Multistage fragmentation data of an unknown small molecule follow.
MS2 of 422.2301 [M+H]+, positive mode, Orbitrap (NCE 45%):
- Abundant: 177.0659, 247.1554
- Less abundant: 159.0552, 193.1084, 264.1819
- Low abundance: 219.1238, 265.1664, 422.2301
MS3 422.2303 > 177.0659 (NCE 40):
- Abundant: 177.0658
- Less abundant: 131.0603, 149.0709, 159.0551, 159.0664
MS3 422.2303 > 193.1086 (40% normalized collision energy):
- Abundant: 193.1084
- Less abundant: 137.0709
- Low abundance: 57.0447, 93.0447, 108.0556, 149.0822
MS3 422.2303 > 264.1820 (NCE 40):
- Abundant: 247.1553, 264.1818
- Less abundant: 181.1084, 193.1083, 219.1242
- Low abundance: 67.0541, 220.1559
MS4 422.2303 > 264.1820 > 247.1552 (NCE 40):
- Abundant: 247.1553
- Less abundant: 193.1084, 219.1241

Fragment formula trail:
C22H28N7O2+ -(C13H15N3O)-> C9H13N4O+
C22H28N7O2+ -(C9H6N2O)-> C13H22N5O+ -(H3N)-> C13H19N4O+
Question: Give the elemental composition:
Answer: C22H27N7O2
Question: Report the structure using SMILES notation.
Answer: Cc1nc2c(C(=O)NC3CCCN(c4cc(N5CCOCC5)ncn4)C3)cccc2[nH]1
